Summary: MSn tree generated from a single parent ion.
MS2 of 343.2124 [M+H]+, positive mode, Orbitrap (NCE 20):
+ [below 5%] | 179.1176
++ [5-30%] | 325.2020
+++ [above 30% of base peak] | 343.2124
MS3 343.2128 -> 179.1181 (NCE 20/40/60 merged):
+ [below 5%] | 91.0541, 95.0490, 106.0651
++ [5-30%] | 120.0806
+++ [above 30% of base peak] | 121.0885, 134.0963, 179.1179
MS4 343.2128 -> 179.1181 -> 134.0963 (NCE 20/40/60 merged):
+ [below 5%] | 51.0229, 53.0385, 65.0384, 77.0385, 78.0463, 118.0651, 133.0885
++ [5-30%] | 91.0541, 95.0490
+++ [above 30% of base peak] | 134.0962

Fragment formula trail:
C19H27N4O2+ -(C9H12N2O)-> C10H15N2O+ -(CH3NO)-> C9H12N+
- Determine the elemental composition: C19H26N4O2
- Top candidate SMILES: Cc1cc(CCC(=O)NC2CC(Cn3cccn3)CC2O)cc(C)n1
